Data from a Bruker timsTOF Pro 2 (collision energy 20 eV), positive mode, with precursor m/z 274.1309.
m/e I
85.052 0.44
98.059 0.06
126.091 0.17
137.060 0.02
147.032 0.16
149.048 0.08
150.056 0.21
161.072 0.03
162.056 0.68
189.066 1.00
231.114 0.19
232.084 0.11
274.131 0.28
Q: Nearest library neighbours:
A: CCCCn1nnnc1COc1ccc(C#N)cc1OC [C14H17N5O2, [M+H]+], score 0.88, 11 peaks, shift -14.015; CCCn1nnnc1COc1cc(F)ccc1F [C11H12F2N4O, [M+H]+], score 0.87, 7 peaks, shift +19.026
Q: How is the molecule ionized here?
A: [M+H]+
Q: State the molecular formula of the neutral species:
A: C13H15N5O2
Q: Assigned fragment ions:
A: 232.084 C10H10N5O2+, 162.056 C9H8NO2+, 150.056 C8H8NO2+, 85.052 C2H5N4+
Q: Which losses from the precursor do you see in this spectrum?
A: C3H6 (propene) to 232.084
Q: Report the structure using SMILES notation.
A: c1cc(C#N)cc(OC)c1OCc1nnnn1CCC
Q: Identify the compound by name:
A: 3-methoxy-4-[(1-propyl-1H-1,2,3,4-tetrazol-5-yl)methoxy]benzonitrile
